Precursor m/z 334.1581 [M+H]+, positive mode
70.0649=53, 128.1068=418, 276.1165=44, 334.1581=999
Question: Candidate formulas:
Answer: C17H23N3O2S (-0.8 ppm), C11H22F3N3O5 (-1.0 ppm), C14H21F2N3O4 (+2.4 ppm), C11H26Cl2FN5O (+2.9 ppm); 23 CHNOPSFCl formulas within 5 ppm
Question: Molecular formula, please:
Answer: C17H23N3O2S
Question: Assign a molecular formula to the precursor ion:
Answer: C17H24N3O2S+
Question: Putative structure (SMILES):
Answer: O=C(CN1CC(C)OC(C)C1)Nc1sc2c(c1C#N)CCCC2
Question: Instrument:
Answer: Orbitrap ID-X
Question: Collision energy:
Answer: NCE 20
